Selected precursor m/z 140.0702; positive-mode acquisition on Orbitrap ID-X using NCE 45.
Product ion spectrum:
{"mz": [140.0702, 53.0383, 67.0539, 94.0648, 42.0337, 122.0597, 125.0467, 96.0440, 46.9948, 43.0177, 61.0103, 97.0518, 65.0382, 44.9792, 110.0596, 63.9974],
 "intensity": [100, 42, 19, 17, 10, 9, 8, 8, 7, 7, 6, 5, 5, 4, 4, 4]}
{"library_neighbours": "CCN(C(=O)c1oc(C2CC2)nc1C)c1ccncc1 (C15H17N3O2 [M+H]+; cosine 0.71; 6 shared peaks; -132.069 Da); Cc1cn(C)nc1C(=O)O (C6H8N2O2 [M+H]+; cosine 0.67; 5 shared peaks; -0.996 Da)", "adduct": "[M+H]+", "formula": "C7H9NO2", "fragments": "125.0467 C6H7NO2+; 122.0597 C7H8NO+; 94.0648 C6H8N+", "neutral_losses": "CH3 (a methyl radical) to 125.0467, H2O (water) to 122.0597", "groups": "pyridine", "smiles": "Cc1c(O)c(=O)ccn1C", "name": "deferiprone"}
